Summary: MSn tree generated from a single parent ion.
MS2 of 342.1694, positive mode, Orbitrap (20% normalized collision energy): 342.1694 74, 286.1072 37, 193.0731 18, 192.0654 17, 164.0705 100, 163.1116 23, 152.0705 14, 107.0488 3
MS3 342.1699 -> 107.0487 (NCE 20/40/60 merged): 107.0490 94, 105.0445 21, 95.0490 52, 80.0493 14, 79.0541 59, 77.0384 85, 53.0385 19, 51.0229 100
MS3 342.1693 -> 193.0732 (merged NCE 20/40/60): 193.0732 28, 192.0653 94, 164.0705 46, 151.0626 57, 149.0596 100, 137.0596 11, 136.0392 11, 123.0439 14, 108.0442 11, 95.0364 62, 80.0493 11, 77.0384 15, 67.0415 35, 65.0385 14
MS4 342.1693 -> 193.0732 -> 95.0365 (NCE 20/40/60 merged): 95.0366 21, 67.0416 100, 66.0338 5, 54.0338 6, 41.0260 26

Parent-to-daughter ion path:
C20H24NO4+ -(C13H17NO3)-> C7H7O+
C20H24NO4+ -(C10H13O)-> C10H11NO3+ -(C5H6O2)-> C5H5NO+
How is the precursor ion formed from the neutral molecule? [M+H]+. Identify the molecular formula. C20H23NO4. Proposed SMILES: C1COc2cc(NC(=O)COc3ccc(C(C)CC)cc3)ccc2O1.
